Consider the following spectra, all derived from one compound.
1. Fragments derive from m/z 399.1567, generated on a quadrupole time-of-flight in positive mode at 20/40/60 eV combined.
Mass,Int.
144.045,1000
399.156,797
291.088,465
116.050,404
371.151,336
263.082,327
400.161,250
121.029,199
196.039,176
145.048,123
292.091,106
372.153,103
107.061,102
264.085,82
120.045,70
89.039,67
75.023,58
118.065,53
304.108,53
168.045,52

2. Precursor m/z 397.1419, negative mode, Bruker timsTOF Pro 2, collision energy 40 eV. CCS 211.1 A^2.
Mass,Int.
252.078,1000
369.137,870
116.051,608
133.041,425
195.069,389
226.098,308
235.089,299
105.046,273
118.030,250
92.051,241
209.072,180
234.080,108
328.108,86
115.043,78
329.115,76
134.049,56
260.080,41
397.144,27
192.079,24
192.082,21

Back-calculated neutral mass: 398.1494 from 399.1567 as [M+H]+, 398.1492 from 397.1419 as [M-H]-.
formula	C22H18N6O2
fragments	from the [M-H]- precursor, 252.078 C14H10N3O2-, 235.089 C15H11N2O-, 226.098 C13H12N3O-, 133.041 C7H5N2O-, 116.051 C8H6N-
smiles	O=C(NCc1ccncc1)c1ccc(NC(=O)c2cccc(-n3ccnn3)c2)cc1
